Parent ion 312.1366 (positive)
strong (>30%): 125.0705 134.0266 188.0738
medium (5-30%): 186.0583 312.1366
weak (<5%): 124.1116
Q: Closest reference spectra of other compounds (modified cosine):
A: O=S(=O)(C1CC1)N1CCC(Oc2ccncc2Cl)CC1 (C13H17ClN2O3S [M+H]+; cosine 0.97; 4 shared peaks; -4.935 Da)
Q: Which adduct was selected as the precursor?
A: [M+H]+
Q: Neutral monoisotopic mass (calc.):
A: 311.1304
Q: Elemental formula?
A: C14H21N3O3S
Q: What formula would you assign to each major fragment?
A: 188.0738 C8H14NO2S+, 134.0266 C4H8NO2S+, 125.0705 C6H9N2O+
Q: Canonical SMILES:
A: O=S(=O)(C1CC1)N1CCC(Oc2ncc(CC)cn2)CC1
Q: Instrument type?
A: Orbitrap ID-X
Q: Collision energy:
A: NCE 15%
